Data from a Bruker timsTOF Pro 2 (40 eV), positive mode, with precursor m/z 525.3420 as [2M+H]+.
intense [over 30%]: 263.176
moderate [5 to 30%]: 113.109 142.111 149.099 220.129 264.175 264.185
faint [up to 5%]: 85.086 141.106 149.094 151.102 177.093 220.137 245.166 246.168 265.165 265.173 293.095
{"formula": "C15H22N2O2", "name": "2-(2-ethylphenoxy)-1-(piperazin-1-yl)propan-1-one", "smiles": "CCc1ccccc1OC(C)C(=O)N1CCNCC1"}
